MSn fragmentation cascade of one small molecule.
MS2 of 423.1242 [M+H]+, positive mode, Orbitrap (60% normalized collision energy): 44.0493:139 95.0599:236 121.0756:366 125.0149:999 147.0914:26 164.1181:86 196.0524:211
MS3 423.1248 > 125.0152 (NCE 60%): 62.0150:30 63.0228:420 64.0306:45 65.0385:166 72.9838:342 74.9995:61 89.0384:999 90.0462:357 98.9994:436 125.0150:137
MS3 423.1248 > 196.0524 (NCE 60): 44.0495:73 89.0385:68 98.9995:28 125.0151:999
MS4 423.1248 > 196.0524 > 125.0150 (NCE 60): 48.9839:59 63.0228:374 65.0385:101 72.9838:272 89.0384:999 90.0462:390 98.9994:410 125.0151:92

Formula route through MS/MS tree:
C19H24ClN4O3S+ -(C12H18N4O3S)-> C7H6Cl+
C19H24ClN4O3S+ -(C9H13N3O2S)-> C10H11ClNO+ -(C3H5NO)-> C7H6Cl+
FORMULA	C19H23ClN4O3S
SMILES	O=C(Cc1ccccc1Cl)NCCS(=O)(=O)N1CCN(c2ccccn2)CC1
